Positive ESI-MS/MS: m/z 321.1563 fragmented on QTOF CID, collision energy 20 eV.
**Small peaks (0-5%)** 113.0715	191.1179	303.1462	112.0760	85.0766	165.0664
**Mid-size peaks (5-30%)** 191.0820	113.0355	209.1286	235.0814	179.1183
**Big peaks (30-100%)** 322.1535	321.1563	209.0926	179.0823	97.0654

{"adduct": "[M+H]+", "formula": "C15H20N4O4", "smiles": "c1(C(=O)NC(c2nc(C(C)C)no2)C2CCOCC2)ccon1"}
